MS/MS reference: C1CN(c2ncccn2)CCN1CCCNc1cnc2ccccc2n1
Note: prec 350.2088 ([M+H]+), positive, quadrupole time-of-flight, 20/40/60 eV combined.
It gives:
above 30% of base peak: 158.0718 [C9H8N3+]; 186.1031 [C11H12N3+]; 350.2094 [C19H24N7+]
5-30%: 122.0718 [C6H8N3+]; 129.0450 [C8H5N2+]; 131.0607 [C8H7N2+]; 148.0872 [C8H10N3+]; 188.1176 [C11H14N3+]
Ion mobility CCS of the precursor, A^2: 182.3
